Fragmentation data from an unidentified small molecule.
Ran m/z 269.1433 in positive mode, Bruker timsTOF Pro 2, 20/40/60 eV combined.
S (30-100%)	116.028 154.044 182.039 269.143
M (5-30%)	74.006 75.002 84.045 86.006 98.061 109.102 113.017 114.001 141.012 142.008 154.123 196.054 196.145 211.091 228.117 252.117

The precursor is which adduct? [M+H]+. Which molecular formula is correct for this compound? C12H20N4OS. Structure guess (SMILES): Cc1nsc(NC2CCC(=O)NC2C(C)(C)C)n1.
